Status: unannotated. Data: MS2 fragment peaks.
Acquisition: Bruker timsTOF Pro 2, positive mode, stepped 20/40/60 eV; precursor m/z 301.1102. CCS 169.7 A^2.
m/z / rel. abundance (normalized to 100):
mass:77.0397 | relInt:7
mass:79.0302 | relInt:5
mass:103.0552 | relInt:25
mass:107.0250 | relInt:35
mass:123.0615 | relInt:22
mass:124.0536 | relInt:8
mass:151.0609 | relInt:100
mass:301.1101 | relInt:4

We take [M+H]+, so the intact neutral weighs 301.1102 - 1.0073 = 300.1029 Da.
The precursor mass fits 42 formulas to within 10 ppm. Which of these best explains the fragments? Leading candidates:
C8H13FN10S -0.1 ppm, 100%
C12H14F2N4O3 -1.6 ppm, 100%
C15H13FN4O2 +2.2 ppm, 100%
C8H10F2N10O +7.4 ppm, 100%
Peak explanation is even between C15H13FN4O2 and C8H13FN10S. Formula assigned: C15H13FN4O2 (+2.2 ppm, RDBE 11).
Here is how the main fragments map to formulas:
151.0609 C6H7N4O+, loss of C9H7FO
123.0615 C8H8F+, loss of C7H6N4O2
These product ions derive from O1CCC(Nc2ncnc3onc(C)c23)c2cc(F)ccc21, molecular formula C15H13FN4O2.
